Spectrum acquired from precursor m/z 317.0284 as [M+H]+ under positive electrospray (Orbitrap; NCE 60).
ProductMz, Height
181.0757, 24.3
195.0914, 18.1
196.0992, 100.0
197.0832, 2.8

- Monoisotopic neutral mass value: 316.0211
- What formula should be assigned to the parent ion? C15H14BrN2O+
- Fragmentation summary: 196.0992 C13H12N2+; 195.0914 C13H11N2+
- What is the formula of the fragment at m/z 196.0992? C13H12N2+
- Lost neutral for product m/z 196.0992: C2H2BrO
- Neutral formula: C15H13BrN2O
- What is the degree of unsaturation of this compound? 10
- Substructures: amide; benzene ring; indole; aryl bromide
- Molecular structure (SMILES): CC(=O)Nc1ccc2c(c1)c1cc(Br)ccc1n2C
- Name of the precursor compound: N-(6-bromo-9-methyl-9H-carbazol-3-yl)acetamide
